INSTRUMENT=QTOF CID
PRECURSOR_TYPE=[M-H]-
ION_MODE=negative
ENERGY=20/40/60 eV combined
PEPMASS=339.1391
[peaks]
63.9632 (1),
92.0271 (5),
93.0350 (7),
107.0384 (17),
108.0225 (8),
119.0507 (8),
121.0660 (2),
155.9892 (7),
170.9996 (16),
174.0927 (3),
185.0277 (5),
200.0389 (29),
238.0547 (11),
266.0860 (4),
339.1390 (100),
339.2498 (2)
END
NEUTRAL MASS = 340.1457
PRECURSOR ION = C16H23N2O4S-
FRAGMENTS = 238.0547 C11H12NO3S-; 200.0389 C8H10NO3S-; 170.9996 C6H5NO3S-; 119.0507 C8H7O-; 107.0384 C6H5NO-
FORMULA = C16H24N2O4S
RDBE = 6
GROUPS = amide; sulfonamide; benzene ring
SMILES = CCNC(=O)C1(NS(=O)(=O)c2ccc(OCC)cc2)CCCC1
NAME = 1-(4-ethoxybenzenesulfonamido)-N-ethylcyclopentane-1-carboxamide
